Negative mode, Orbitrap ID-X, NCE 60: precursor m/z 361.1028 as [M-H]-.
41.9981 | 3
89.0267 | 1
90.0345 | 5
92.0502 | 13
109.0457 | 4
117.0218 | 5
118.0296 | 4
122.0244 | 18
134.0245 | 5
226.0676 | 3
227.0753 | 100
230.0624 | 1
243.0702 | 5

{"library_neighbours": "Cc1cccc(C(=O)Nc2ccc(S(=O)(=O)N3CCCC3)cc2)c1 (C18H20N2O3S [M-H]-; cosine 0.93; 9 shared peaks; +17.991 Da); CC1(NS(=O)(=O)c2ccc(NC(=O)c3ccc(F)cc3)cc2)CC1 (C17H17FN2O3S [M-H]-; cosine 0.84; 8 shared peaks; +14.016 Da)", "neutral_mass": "362.1100", "formula": "C18H19FN2O3S", "fragments": "117.0218 C7H3NO-; 92.0502 C6H6N-; 90.0345 C6H4N-", "rdbe": "10", "groups": "amide; sulfonamide; benzene ring; pyrrolidine; aryl fluoride", "smiles": "Cc1cc(C(=O)Nc2ccc(S(=O)(=O)N3CCCC3)cc2)ccc1F", "name": "4-fluoro-3-methyl-N-[4-(pyrrolidine-1-sulfonyl)phenyl]benzamide"}
